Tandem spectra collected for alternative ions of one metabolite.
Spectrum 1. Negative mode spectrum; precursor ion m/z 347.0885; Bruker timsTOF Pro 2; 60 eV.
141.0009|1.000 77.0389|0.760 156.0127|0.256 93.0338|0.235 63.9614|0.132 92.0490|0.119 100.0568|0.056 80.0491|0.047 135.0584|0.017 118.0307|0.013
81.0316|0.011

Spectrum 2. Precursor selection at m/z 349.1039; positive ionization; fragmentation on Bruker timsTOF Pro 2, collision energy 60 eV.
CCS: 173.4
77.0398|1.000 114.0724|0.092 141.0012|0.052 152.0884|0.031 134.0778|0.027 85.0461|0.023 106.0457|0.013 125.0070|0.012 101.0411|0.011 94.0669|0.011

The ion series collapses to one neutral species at 348.0958 from 347.0885 as [M-H]-, 348.0966 from 349.1039 as [M+H]+.
Assigned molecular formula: C14H18F2N2O4S. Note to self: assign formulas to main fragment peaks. from the [M-H]- precursor, 156.0127 C6H6NO2S-, 100.0568 C5H7FN-, 92.0490 C6H6N-, 77.0389 C6H5-, 63.9614 O2S-. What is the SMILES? O=C(CNS(=O)(=O)c1ccccc1)N1CCC(F)(F)C(CO)C1.
